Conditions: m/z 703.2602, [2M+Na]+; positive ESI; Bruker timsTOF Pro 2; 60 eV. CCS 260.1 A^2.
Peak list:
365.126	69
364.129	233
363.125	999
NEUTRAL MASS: 340.1358
FORMULA: C18H20N4OS
PRECURSOR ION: C36H40N8NaO2S2+
FRAGMENTS: 363.125 C18H20N4NaOS+
RDBE: 11
